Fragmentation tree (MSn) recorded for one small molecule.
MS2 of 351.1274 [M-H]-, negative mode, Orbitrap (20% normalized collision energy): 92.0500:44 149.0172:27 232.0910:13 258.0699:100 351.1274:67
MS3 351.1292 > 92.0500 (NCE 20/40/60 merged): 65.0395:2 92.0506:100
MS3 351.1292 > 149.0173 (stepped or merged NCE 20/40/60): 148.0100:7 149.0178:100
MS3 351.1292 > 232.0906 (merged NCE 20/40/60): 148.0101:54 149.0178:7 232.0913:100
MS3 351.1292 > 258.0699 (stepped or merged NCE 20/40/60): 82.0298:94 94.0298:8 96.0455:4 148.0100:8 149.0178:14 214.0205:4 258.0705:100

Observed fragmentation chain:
C19H19N4OS- -(C13H13N3OS)-> C6H6N-
C19H19N4OS- -(C12H14N2O)-> C7H5N2S-
C19H19N4OS- -(C7H5NO)-> C12H14N3S-
C19H19N4OS- -(C6H7N)-> C13H12N3OS-
- Which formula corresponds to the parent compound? C19H20N4OS
- Translate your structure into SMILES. C1CN(c2nc3ccccc3s2)CCN1CC(=O)Nc1ccccc1
